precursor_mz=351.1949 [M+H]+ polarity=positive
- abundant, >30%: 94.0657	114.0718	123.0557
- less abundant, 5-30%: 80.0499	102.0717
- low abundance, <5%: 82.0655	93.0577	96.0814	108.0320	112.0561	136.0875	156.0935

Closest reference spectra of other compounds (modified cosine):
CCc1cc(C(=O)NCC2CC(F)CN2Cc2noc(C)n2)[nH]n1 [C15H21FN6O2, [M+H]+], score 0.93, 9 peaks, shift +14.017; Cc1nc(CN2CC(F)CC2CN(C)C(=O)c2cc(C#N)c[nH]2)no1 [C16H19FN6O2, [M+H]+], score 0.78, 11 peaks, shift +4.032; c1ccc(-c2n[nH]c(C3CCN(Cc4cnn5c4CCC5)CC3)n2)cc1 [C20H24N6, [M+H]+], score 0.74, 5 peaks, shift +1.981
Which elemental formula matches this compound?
C16H23FN6O2
Calculated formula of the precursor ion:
C16H24FN6O2+
Fragmentation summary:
123.0557 C6H7N2O+; 114.0718 C6H9FN+; 102.0717 C5H9FN+; 94.0657 C6H8N+; 80.0499 C5H6N+
Structure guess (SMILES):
N(C)(CC1CC(F)CN1Cc1noc(C)n1)C(=O)c1cc(CC)n[nH]1
Instrument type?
Bruker timsTOF Pro 2
Which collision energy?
60 eV
CCS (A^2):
182.5
